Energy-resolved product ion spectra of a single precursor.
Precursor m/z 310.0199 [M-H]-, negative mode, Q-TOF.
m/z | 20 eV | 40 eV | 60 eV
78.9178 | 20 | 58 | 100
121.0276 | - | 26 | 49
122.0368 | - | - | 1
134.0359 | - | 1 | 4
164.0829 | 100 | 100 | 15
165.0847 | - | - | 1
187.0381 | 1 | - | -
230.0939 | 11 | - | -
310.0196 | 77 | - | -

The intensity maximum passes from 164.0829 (C8H10N3O-) at low energy to 78.9178 (Br-) at high energy.
Q: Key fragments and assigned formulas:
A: 230.0939 C12H12N3O2-, 164.0829 C8H10N3O-, 78.9178 Br-
Q: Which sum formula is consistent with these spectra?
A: C12H14BrN3O2
Q: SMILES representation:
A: CCCCc1cc(NC(=O)c2ccc(Br)o2)[nH]n1
